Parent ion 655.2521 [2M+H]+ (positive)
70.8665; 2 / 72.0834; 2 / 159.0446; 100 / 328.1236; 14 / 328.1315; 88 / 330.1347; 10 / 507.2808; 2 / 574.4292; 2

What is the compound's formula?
C17H17N3O4
Write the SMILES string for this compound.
Cc1oc2ccccc2c1C(=O)NC1COCC1Oc1cn[nH]c1
Instrument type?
Bruker timsTOF Pro 2
Energy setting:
40 eV
Collision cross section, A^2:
231.0
